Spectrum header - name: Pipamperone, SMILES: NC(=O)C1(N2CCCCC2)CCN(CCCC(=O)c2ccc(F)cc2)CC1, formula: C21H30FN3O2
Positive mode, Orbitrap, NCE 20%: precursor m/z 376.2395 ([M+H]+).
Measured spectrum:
s [above 30% of base peak]	165.071 [C10H10FO+], 291.151 [C16H20FN2O2+], 376.240 [C21H31FN3O2+]
m [5-30%]	98.060 [C5H8NO+], 331.219 [C20H28FN2O+]
w [below 5%]	138.128 [C9H16N+], 194.098 [C11H13FNO+], 262.124 [C15H17FNO2+]
